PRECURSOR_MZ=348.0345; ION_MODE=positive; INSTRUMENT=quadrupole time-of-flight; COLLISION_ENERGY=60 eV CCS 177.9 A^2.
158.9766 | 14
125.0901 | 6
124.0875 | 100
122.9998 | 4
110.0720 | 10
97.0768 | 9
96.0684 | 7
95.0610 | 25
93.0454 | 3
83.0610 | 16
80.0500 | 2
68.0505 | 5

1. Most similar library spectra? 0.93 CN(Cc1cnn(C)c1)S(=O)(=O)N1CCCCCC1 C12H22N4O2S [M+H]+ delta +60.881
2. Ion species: [M+H]+
3. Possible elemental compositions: C7H10F5NO9 (-1.0 ppm), C13H15Cl2N3O2S (+2.9 ppm), C9H15Cl2N3O7 (-4.3 ppm), C9H10F5N5S2 (-7.4 ppm), C12H12F2N3O3PS (-9.5 ppm); 115 CHNOPSFCl formulas within 10 ppm
4. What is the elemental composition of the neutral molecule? C13H15Cl2N3O2S
5. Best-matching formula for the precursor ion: C13H16Cl2N3O2S+
6. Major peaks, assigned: 124.0875 C6H10N3+, 95.0610 C5H7N2+, 83.0610 C4H7N2+
7. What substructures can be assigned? sulfonamide, benzene ring, pyrazole, aryl chloride
8. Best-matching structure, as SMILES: CN(Cc1cnn(C)c1)S(=O)(=O)Cc1c(Cl)cccc1Cl
9. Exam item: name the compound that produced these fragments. 1-(2,6-dichlorophenyl)-N-methyl-N-[(1-methyl-1H-pyrazol-4-yl)methyl]methanesulfonamide
